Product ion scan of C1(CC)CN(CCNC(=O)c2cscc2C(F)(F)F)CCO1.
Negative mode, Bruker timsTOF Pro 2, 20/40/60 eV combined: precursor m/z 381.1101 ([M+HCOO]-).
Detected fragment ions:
> 30 %: 150.9836 [C5H2F3S-]
5–30 %: 130.9767 [C5HF2S-]; 335.1053 [C14H18F3N2O2S-]; 337.0779; 337.0848
CCS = 193.7
